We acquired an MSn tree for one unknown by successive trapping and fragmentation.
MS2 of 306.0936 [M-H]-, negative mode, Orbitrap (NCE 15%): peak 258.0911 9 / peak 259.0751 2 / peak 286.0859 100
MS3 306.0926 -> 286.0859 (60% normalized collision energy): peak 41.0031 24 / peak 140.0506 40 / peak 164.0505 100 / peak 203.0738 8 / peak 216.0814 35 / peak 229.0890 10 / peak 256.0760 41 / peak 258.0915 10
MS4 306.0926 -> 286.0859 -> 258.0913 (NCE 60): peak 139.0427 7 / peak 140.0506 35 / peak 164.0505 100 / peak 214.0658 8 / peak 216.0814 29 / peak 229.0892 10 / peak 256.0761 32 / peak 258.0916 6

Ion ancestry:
C19H13FNO2- -(FH)-> C19H12NO2- -(CO)-> C18H12NO-
{"formula": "C19H14FNO2", "smiles": "N#CCc1ccccc1C#Cc1ccc(CCC(=O)O)c(F)c1"}
